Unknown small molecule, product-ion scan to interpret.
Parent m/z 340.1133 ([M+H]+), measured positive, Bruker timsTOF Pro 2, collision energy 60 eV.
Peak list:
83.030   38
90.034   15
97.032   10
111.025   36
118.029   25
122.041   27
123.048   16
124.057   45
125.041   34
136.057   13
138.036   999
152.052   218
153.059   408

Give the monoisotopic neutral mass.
339.1053
Which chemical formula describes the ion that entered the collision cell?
C15H19FN3O3S+
What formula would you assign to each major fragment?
138.036 C7H5FNO+, 125.041 C7H6FO+, 124.057 C7H7FN+, 111.025 C6H4FO+, 83.030 C5H4F+
Annotate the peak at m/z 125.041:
C7H6FO+
Precursor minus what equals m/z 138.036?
C8H14N2O2S
Based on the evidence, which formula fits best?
C15H18FN3O3S
DBE:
8
Substructure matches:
aniline nitrogen; sulfonamide; benzene ring; imidazole; aryl fluoride
Give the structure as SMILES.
CC(C)Cn1cnc(S(=O)(=O)N2CCOc3cccc(F)c32)c1
Which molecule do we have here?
5-fluoro-4-{[1-(2-methylpropyl)-1H-imidazol-4-yl]sulfonyl}-3,4-dihydro-2H-1,4-benzoxazine
